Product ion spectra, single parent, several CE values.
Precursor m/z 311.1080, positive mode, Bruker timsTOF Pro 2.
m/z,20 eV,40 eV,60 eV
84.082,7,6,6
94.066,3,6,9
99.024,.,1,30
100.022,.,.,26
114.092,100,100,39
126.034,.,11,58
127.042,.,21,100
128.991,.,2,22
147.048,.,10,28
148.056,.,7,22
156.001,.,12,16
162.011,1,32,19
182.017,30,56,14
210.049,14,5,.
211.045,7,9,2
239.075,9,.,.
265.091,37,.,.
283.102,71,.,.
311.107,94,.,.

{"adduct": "[M+H]+", "fragments": "128.991 C6H3ClF+; 114.092 C6H12NO+", "formula": "C14H16ClFN4O", "smiles": "OC1CCN(Cc2cn(-c3ccc(Cl)cc3F)nn2)CC1"}
